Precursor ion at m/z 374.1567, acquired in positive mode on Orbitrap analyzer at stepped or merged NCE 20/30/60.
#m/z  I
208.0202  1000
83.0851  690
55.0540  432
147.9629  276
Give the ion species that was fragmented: [M+H]+. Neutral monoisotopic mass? 373.1494. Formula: C16H27N3O3S2. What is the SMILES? n1nc(S(=O)(=O)CCC)sc1NC(=O)C1CCC(CCCC)CC1.
